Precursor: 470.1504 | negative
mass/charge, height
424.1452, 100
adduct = [M+HCOO]-
formula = C21H23N5O3S
smiles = Cc1ccc(NC(=O)C2CCCN(S(=O)(=O)c3cnn(-c4ccccc4)c3)C2)nc1
instrument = Orbitrap ID-X
collision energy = NCE 15%
